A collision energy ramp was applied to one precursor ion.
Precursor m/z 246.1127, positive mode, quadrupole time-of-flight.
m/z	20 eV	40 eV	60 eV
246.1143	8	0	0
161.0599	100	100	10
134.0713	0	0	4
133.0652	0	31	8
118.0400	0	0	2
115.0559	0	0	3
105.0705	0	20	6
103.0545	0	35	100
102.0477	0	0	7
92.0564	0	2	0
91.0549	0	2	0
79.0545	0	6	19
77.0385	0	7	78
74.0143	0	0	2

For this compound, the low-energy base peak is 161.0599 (C10H9O2+) and the high-energy base peak is 103.0545 (C8H7+).
ADDUCT	[M+H-H2O]+
FORMULA	C14H17NO4
SMILES	C(=O)(O)C(C)CNC(=O)c1ccc2c(c1)CCOC2
